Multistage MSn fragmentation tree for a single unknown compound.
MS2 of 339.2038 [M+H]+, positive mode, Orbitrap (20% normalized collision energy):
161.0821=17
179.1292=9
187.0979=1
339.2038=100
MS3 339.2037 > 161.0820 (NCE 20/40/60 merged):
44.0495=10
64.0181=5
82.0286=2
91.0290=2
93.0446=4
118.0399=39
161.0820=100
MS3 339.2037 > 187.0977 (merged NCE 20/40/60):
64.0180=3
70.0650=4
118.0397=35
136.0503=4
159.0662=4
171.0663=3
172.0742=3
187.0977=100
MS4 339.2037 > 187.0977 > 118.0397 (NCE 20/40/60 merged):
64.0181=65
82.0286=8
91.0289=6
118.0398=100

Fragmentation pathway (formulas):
C17H23N8+ -(C9H14N4)-> C8H9N4+
C17H23N8+ -(C7H12N4)-> C10H11N4+ -(C4H7N)-> C6H4N3+
From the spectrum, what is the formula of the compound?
C17H22N8
What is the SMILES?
c1(N2CCN(c3nc(C)cc(NCC)n3)CC2)ncnc2[nH]ccc12
What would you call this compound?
N-ethyl-6-methyl-2-(4-{7H-pyrrolo[2,3-d]pyrimidin-4-yl}piperazin-1-yl)pyrimidin-4-amine
